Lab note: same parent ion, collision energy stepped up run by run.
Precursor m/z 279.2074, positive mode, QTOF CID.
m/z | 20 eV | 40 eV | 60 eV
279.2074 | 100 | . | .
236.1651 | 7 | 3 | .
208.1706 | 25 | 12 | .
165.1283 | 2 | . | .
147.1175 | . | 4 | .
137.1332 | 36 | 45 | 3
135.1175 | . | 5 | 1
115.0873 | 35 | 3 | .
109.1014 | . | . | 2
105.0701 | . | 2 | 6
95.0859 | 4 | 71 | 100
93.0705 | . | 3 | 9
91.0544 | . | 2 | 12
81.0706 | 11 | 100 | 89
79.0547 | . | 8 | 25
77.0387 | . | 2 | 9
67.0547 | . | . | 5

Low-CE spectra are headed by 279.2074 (C16H27N2O2+); high-CE spectra are headed by 95.0859 (C7H11+).
Q: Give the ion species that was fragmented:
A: [M+H]+
Q: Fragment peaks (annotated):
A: 208.1706 C13H22NO+; 137.1332 C10H17+; 115.0873 C5H11N2O+; 95.0859 C7H11+; 91.0544 C7H7+; 81.0706 C6H9+; 79.0547 C6H7+
Q: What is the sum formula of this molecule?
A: C16H26N2O2
Q: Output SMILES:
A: CC1C(=O)N(C)CN1C(=O)C1CCC2CCCCC2C1
Q: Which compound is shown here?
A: 1-(decahydronaphthalene-2-carbonyl)-3,5-dimethylimidazolidin-4-one
